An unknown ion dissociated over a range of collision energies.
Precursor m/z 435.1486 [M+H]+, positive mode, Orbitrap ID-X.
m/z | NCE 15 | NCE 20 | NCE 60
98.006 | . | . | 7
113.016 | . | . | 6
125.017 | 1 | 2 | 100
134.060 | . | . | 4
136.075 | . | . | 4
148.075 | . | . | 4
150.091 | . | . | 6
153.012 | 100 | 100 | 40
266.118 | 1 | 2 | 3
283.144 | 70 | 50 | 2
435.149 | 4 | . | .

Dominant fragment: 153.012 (C6H5N2OS+) at low energy, 125.017 (C5H5N2S+) at high energy.
Q: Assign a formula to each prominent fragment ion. 283.144 C17H19N2O2+; 153.012 C6H5N2OS+; 125.017 C5H5N2S+
Neutral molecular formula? C23H22N4O3S
Q: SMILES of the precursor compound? COc1ccc(C2=NN(C(=O)CSc3ncccn3)C(c3ccc(OC)cc3)C2)cc1
